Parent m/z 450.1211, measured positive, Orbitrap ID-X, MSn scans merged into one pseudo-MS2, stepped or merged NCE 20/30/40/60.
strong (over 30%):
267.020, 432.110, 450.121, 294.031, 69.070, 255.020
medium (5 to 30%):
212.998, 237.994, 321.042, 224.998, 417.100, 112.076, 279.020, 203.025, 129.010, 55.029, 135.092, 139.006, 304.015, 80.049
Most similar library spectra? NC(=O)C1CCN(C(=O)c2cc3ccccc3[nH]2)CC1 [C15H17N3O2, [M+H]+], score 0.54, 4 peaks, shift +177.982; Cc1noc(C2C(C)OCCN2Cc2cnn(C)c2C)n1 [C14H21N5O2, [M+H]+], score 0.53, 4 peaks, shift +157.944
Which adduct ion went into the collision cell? [M+H]+
Possible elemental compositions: C12H26Cl2F4N5O2P (+0.2 ppm), C19H21Cl2N7O2 (+1.0 ppm), C17H17ClFN9O3 (+2.5 ppm); 137 CHNOPSFCl formulas within 5 ppm
Assigned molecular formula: C19H21Cl2N7O2
How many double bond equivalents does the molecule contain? 12
Best-matching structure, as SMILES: O=C(CCCCCn1cc(Nc2ncc(Cl)c(Nc3ccc(Cl)cc3)n2)cn1)NO
Exam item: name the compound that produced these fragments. JAK/HDAC-IN-1
